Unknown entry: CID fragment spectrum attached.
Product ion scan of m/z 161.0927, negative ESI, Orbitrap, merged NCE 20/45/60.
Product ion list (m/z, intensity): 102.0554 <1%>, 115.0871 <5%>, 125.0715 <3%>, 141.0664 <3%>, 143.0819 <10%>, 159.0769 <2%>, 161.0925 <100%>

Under [M-H]-, neutral M equals 161.0927 + 1.0073 = 162.1000 Da.
Only C6H14N2O3 is consistent with the accurate mass at 5 ppm (-2.9 ppm, RDBE 1).
With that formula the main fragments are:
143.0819 C6H11N2O2-, loss of water (H2O)
125.0715 C6H9N2O-, loss of two waters (H4O2)
115.0871 C5H11N2O-, loss of formic acid (or H2O + CO) (CH2O2)
Assigned: 5-hydroxylysine / C6H14N2O3 / NCC(O)CCC(N)C(=O)O
